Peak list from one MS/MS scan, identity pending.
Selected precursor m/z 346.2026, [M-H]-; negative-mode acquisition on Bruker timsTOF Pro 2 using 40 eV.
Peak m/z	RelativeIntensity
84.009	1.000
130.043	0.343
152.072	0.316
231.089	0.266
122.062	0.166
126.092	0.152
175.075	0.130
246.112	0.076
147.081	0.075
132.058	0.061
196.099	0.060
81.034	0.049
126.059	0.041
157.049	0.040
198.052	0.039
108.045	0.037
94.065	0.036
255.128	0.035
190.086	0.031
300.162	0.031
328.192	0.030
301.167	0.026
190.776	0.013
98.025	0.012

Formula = C20H29NO4
Groups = amide; alcohol; methoxy; benzene ring
Smiles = CCOC1CC(CO)(NC(=O)C2CCc3ccc(OC)cc32)C1(C)C
